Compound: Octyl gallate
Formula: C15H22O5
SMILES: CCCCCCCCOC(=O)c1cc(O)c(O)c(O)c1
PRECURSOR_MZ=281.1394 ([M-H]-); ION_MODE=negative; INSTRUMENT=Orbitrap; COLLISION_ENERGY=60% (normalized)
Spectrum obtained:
strong (>30%): 124.0161
medium (5-30%): 125.0240 78.0107
weak (<5%): 123.0084 140.0111 106.0056
